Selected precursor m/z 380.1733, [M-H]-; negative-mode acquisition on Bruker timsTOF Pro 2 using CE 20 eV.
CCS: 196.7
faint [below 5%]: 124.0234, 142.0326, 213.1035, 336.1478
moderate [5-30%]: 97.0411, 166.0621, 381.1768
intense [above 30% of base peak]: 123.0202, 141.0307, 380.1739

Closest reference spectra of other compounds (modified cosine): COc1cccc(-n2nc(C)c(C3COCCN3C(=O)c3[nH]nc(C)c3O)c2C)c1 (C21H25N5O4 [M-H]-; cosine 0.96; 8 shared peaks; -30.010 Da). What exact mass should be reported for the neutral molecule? 381.1801. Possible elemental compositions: C20H23N5O3 (+1.3 ppm), C17H30ClF2N3S (-3.0 ppm), C15H23F4N5O2 (+4.7 ppm), C11H28N9O2PS (-4.9 ppm), C13H28FN7OS2 (+6.6 ppm); 59 CHNOPSFCl formulas within 10 ppm. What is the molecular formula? C20H23N5O3. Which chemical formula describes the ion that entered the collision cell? C20H22N5O3-. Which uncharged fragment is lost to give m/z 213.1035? C7H9N3O2. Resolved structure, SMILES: Cc1n[nH]c(C(=O)N2CCOCC2c2c(C)nn(-c3ccccc3)c2C)c1O. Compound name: 5-[3-(3,5-dimethyl-1-phenyl-1H-pyrazol-4-yl)morpholine-4-carbonyl]-3-methyl-1H-pyrazol-4-ol.
